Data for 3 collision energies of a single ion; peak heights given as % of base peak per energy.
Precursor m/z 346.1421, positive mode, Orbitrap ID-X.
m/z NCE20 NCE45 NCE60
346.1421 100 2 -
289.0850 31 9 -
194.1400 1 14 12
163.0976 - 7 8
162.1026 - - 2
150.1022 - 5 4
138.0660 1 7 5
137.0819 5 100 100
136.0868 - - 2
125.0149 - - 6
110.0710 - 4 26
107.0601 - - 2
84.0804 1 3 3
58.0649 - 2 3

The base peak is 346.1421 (C17H21ClN5O+) when the collision energy is low and 137.0819 (C6H9N4+) when it is high.
Identify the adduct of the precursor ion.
[M+H]+
Product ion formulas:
289.0850 C14H14ClN4O+, 194.1400 C9H16N5+, 137.0819 C6H9N4+, 110.0710 C5H8N3+
Top-ranked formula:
C17H20ClN5O
Annotation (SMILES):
c1nc(NC(=O)Cc2ccc(Cl)cc2)cc(N2CCN(C)CC2)n1
